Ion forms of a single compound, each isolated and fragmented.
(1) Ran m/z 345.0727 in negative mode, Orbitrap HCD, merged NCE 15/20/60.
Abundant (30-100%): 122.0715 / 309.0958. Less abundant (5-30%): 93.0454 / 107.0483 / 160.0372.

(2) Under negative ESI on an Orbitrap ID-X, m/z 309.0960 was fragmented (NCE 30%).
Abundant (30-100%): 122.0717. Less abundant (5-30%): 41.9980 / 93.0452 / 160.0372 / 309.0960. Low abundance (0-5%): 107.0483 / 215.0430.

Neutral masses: 310.1033 from 345.0727 as [M+Cl]-, 310.1033 from 309.0960 as [M-H]-.
Q: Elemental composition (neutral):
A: C14H13F3N4O
Q: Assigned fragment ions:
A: from the [M+Cl]- precursor, 309.0958 C14H12F3N4O-, 160.0372 C7H5F3N-, 122.0715 C6H8N3-, 107.0483 C5H5N3-, 93.0454 C5H5N2-
Q: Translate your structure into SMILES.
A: c1cccc(C(F)(F)F)c1NC(=O)N1CCc2nc[nH]c2C1
Q: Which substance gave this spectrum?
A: N-[2-(TRIFLUOROMETHYL)PHENYL]-1H,4H,5H,6H,7H-IMIDAZO[4,5-C]PYRIDINE-5-CARBOXAMIDE
